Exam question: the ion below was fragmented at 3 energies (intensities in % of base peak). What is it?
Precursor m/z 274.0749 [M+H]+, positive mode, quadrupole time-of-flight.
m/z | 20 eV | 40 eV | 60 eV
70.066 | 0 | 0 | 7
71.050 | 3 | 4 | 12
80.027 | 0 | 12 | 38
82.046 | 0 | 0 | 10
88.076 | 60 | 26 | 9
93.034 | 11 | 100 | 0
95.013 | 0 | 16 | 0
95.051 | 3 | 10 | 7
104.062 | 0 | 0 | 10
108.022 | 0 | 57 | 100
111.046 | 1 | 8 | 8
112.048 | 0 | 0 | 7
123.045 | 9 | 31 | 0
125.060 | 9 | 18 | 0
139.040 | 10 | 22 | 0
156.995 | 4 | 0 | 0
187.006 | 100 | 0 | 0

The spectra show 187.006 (C7H7O4S+) as the strongest signal at low energy, with 108.022 (C6H4O2+) taking its place at high energy.
1. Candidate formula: C11H15NO5S
2. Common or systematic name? 2-hydroxy-6-methoxy-N-(oxolan-3-yl)benzene-1-sulfonamide
3. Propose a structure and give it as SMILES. COc1cccc(O)c1S(=O)(=O)NC1CCOC1
